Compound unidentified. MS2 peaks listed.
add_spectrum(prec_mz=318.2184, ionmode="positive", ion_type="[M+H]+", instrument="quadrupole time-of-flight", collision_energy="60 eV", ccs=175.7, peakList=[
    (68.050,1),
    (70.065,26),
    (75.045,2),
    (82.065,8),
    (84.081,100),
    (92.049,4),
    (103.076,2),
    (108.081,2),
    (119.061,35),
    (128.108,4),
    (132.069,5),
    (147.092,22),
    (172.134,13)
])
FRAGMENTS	119.061 C7H7N2+; 84.081 C5H10N+; 70.065 C4H8N+
FORMULA	C18H27N3O2
GROUPS	alcohol; tertiary amine; benzene ring; pyrrolidine; imidazole
SMILES	CCOCC(O)CN1CCCC1c1nc2ccccc2n1CC
NAME	1-ethoxy-3-[2-(1-ethyl-1H-1,3-benzodiazol-2-yl)pyrrolidin-1-yl]propan-2-ol
